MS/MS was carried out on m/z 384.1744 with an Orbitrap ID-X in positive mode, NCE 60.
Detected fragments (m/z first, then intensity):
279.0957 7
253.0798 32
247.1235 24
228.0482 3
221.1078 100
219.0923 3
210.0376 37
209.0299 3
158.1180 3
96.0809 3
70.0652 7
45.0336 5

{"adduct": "[M+H]+", "formula": "C21H25N3O2S", "smiles": "OCCOCCN1CCN(C2=Nc3ccccc3Sc3ccccc32)CC1", "name": "quetiapine"}
